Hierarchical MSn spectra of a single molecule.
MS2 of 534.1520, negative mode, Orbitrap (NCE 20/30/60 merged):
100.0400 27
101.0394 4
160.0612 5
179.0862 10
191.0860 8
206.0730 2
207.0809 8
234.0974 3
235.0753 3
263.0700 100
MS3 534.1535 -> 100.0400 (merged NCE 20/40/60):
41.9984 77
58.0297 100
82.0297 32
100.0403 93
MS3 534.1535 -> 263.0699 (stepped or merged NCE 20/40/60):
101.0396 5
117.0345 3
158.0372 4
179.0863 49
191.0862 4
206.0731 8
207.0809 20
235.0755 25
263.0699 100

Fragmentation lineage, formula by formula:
C26H29ClNO9- -(C22H23ClO7)-> C4H6NO2-
1. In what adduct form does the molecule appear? [M+Cl]-
2. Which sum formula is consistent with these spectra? C26H29NO9
3. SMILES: COCC1OC(OC2OC(=O)C(C(O)c3ccccc3)=C2c2ccccc2)C(NC(C)=O)C(O)C1O
